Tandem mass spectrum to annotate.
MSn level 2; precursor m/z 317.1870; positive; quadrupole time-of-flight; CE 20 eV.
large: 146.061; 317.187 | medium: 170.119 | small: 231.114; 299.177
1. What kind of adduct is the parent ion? [M+H]+
2. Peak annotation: 170.119 C9H16NO2+, 146.061 C9H8NO+
3. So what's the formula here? C18H24N2O3
4. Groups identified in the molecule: alcohol, methoxy, tertiary amine, nitrile, benzene ring, morpholine
5. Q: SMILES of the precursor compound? COc1ccc(CN2CCOCC2C2CCCC2O)cc1C#N
